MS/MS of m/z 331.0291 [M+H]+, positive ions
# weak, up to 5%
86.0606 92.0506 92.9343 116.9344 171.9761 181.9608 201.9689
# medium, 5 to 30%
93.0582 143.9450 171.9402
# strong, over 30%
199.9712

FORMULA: C12H15BrN2O4
FRAGMENTS: 199.9712 C7H7BrNO+, 171.9402 C5H3BrNO+, 143.9450 C4H3BrN+
SMILES: C1COCC(C(=O)O)N1C(=O)c1cc(Br)cn1CC
NAME: 4-(4-bromo-1-ethyl-1H-pyrrole-2-carbonyl)morpholine-3-carboxylic acid
INSTRUMENT: Bruker timsTOF Pro 2
COLLISION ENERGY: stepped 20/40/60 eV
CCS: 164.3
